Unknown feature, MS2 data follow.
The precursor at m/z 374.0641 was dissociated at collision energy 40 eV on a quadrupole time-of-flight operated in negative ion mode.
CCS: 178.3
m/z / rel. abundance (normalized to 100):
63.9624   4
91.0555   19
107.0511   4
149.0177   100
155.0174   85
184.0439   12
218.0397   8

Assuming [M-H]-, what neutral mass results? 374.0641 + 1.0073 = 375.0714 Da.
Mass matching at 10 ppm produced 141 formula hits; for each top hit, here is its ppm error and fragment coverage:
C11H16F3N3O6S +0.5 ppm, 100%
C17H17N3O3S2 +0.6 ppm, 100%
C12H20F2NO6PS -0.9 ppm, 100%
C13H20ClF2NO5S -1.3 ppm, 100%
C14H18FN3O4S2 -2.4 ppm, 100%
Coverage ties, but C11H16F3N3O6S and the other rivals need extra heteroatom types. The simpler C17H17N3O3S2 is right (+0.6 ppm; RDBE 11).
Fragments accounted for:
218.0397 C10H8N3OS-, loss of C7H8O2S
184.0439 C8H10NO2S-, loss of C9H6N2OS
155.0174 C7H7O2S-, loss of C10H9N3OS
149.0177 C7H5N2S-, loss of C10H11NO3S
91.0555 C7H7-, loss of C10H9N3O3S2
63.9624 O2S-, loss of C17H16N3OS
Conclusion: N-(1,3-benzothiazol-2-yl)-2-(N-methyl-4-methylbenzenesulfonamido)acetamide, C17H17N3O3S2, Cc1ccc(S(=O)(=O)N(C)CC(=O)Nc2nc3ccccc3s2)cc1.
